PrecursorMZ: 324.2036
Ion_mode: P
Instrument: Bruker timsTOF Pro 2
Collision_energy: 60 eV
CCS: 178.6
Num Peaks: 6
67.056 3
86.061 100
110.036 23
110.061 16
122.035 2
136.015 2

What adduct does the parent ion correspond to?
[M+H]+
MolecularFormula:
C15H25N5O3
Which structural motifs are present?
ester; aniline nitrogen; urea; piperidine; imidazole
What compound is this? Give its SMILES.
CCOC(=O)c1ncn(C2CCN(C(=O)N(C)CC)CC2)c1N
